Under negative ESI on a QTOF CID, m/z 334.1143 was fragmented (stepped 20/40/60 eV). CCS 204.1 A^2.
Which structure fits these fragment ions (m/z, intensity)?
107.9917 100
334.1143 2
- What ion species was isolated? [M-H]-
- Provide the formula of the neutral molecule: C18H17N5S
- 2D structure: N#Cc1csc(CNc2ccc(-c3nnc4n3CCCC4)cc2)c1
